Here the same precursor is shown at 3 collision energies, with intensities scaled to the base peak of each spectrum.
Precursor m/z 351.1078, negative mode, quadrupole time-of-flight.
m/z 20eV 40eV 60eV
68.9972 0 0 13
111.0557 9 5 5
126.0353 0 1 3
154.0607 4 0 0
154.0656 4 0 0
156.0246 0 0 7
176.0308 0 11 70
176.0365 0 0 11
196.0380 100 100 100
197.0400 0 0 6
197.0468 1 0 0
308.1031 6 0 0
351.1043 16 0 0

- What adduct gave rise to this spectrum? [M-H]-
- Annotate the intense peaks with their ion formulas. 196.0380 C10H5F3N-; 176.0365 C12H4N2-; 176.0308 C10H4F2N-
- Chemical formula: C16H15F3N4O2
- Putative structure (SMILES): NC(=O)N1CCC(NC(=O)c2cnc3ccccc3c2C(F)(F)F)C1
- Annotated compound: N-(1-carbamoylpyrrolidin-3-yl)-4-(trifluoromethyl)quinoline-3-carboxamide
